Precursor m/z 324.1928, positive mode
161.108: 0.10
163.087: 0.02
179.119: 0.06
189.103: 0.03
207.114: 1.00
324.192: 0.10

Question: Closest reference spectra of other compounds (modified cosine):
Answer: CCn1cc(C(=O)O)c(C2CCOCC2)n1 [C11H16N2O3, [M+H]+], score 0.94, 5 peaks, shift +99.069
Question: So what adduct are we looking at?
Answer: [M+H]+
Question: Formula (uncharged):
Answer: C16H25N3O4
Question: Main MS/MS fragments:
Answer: 207.114 C11H15N2O2+, 179.119 C10H15N2O+, 161.108 C10H13N2+
Question: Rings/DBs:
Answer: 6
Question: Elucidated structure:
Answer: CCn1cc(C(=O)NC2COCC2OC)c(C2CCOCC2)n1
Question: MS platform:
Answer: Bruker timsTOF Pro 2
Question: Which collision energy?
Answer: 20 eV
Question: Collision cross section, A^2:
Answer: 179.8
